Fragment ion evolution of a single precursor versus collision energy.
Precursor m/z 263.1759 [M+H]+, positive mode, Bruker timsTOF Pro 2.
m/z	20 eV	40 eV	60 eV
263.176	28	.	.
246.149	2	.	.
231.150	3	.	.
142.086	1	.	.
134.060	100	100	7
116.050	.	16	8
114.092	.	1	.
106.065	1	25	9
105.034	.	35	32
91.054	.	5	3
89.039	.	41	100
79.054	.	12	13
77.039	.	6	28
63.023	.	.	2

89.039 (C7H5+) becomes the base peak at high energy, while 134.060 (C8H8NO+) holds that role at low energy.
Q: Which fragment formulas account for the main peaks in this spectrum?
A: 134.060 C8H8NO+, 116.050 C8H6N+, 106.065 C7H8N+, 105.034 C7H5O+, 89.039 C7H5+, 79.054 C6H7+, 77.039 C6H5+
Q: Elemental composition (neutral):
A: C15H22N2O2
Q: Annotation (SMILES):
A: COCC1CCCN(C(=O)c2ccc(CN)cc2)C1
